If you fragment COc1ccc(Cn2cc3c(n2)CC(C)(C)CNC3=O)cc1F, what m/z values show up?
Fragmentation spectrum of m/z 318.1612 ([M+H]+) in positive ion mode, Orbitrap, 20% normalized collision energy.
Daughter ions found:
109.028 26
136.039 29
139.055 246
318.161 999
